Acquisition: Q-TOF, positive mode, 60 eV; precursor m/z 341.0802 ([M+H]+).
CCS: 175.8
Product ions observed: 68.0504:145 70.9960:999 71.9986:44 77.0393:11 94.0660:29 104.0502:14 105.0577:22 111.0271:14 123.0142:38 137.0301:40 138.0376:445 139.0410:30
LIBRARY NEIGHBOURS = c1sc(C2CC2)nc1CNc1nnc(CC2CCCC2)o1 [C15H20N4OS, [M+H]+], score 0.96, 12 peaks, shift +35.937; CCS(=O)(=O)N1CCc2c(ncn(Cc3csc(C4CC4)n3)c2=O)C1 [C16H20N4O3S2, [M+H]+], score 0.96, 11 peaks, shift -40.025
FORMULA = C13H11F3N6S
FRAGMENTS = 138.0376 C7H8NS+
SMILES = FC(F)(F)c1cc(NCc2csc(C3CC3)n2)n2ncnc2n1
